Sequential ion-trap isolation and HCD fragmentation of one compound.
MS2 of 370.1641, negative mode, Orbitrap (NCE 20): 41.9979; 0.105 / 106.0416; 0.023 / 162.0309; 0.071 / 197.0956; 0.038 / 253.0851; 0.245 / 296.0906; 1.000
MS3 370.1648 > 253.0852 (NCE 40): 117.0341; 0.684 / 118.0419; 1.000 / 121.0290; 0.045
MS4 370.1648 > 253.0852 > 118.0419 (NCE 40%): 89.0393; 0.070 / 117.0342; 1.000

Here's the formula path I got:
C21H24NO5- -(C5H11NO2)-> C16H13O3- -(C8H7O2)-> C8H6O-
adduct: [M-H]-
formula: C21H25NO5
class: Organic acids and derivatives > Carboxylic acids and derivatives > Amino acids, peptides, and analogues
name: Boc-Tyr(Bzl)-OH
smiles: CC(C)(C)OC(=O)NC(Cc1ccc(OCc2ccccc2)cc1)C(=O)O
